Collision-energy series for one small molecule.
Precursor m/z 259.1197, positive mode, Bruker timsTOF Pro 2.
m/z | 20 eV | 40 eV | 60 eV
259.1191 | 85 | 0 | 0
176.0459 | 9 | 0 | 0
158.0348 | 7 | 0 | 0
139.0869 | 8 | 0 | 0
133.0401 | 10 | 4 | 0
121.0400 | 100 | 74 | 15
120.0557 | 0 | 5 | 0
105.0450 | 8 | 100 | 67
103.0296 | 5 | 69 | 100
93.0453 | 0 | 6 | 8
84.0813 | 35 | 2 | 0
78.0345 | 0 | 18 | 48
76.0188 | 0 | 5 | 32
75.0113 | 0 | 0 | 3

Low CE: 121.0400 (C6H5N2O+) most intense. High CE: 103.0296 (C6H3N2+) most intense.
adduct	[M+H]+
formula	C13H14N4O2
smiles	CC(C)(C)c1nc(Cn2cc(C#N)ccc2=O)no1
name	1-[(5-tert-butyl-1,2,4-oxadiazol-3-yl)methyl]-6-oxo-1,6-dihydropyridine-3-carbonitrile
